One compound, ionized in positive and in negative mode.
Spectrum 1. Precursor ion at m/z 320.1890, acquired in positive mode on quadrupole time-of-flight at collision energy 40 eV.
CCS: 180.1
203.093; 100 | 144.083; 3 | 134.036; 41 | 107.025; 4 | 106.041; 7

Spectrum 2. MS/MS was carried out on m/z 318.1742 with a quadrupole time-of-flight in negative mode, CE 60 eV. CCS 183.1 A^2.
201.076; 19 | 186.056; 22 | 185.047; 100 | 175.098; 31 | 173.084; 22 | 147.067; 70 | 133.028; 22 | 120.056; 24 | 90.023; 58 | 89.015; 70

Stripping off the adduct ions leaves 319.1817 from 320.1890 as [M+H]+, 319.1815 from 318.1742 as [M-H]-.
Composition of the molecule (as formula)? C16H22FN5O. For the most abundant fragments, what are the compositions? from the [M-H]- precursor, 186.056 C9H6N4O-; 185.047 C9H5N4O-; 175.098 C9H11N4-; 173.084 C9H9N4-; 120.056 C6H6N3-. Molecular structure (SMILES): CC(C)c1nnc2ccc(NC(=O)N3CCCC(C)(F)C3)cn12. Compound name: 3-fluoro-3-methyl-N-[3-(propan-2-yl)-[1,2,4]triazolo[4,3-a]pyridin-6-yl]piperidine-1-carboxamide.
